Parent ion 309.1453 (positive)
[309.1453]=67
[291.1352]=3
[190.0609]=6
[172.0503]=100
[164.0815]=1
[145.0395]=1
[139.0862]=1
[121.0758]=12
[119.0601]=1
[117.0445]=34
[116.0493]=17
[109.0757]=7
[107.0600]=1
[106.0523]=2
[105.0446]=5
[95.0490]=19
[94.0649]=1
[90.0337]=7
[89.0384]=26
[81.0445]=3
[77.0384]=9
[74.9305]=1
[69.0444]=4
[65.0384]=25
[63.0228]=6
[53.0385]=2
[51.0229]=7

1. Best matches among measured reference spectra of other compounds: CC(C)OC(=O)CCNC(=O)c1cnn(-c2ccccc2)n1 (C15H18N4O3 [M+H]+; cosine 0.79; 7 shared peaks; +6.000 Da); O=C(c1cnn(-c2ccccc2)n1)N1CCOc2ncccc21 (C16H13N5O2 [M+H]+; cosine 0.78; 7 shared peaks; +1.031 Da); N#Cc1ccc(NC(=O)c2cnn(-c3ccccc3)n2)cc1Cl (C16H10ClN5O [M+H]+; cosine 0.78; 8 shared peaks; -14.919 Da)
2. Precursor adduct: [M+H]+
3. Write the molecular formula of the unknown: C16H16N6O
4. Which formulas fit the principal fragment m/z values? 172.0503 C9H6N3O+, 121.0758 C7H9N2+, 117.0445 C7H5N2+
5. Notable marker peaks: 77.0384 = phenyl
6. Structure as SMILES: O=C(c1cnn(-c2ccccc2)n1)N1CC(Cn2ccnc2)C1
7. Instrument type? Orbitrap ID-X, MSn scans merged into one pseudo-MS2
8. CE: NCE 20/40/45/60 merged
